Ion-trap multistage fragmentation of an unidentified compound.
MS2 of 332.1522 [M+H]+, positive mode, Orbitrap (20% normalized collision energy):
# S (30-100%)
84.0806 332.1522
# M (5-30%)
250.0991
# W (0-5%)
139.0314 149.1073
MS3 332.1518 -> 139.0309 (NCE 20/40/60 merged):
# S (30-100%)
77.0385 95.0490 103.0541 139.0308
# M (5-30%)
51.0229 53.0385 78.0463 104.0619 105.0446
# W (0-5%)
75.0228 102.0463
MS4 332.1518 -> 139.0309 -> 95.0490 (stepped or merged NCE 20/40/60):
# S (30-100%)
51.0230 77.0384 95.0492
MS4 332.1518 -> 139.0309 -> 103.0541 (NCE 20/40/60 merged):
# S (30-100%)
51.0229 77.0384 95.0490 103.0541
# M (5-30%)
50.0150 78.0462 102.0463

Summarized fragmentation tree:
C18H23ClN3O+ -(C10H15N3O)-> C8H8Cl+ -(ClH)-> C8H7+
FORMULA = C18H22ClN3O
SMILES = Cn1nccc1C1CCCCN1C(=O)CCc1cccc(Cl)c1
